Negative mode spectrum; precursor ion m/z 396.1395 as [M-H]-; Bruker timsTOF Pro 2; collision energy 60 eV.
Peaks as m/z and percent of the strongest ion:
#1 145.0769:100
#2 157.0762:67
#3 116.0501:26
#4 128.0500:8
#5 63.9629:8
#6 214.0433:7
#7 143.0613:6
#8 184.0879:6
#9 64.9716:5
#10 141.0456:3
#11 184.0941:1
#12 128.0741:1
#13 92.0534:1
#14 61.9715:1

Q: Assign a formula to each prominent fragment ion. 214.0433 C11H8N3S-, 184.0879 C11H10N3-, 157.0762 C10H9N2-, 145.0769 C9H9N2-, 143.0613 C9H7N2-, 141.0456 C9H5N2-, 64.9716 HO2S-, 63.9629 O2S-
m/z 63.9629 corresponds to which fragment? O2S-
The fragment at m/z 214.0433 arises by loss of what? C10H14O3
Which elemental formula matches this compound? C21H23N3O3S
double_bond_equivalents: 12
Notes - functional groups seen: sulfonamide, benzene ring, pyrazole
Structural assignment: Cc1nn(-c2ccccc2)cc1CNS(=O)(=O)CCc1ccc2c(c1)CCO2
